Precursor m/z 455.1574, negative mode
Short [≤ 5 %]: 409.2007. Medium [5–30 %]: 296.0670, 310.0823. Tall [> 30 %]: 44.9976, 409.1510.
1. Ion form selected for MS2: [M+HCOO]-
2. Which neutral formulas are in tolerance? C21H22N4O5 (+0.4 ppm), C15H28Cl2N6O3 (-1.9 ppm), C11H28F2N6O4S2 (+2.5 ppm), C19H27FN4OS2 (-4.5 ppm); 75 CHNOPSFCl formulas within 5 ppm
3. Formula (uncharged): C21H22N4O5
4. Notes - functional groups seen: amide, benzene ring, pyridine, pyrimidine
5. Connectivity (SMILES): n1cccc2c1c(=O)n(Cc1ccc3c(c1)OCO3)c(=O)n2CC(=O)NC(C)(C)C
6. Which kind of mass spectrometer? Orbitrap ID-X
7. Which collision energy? 20% (normalized)
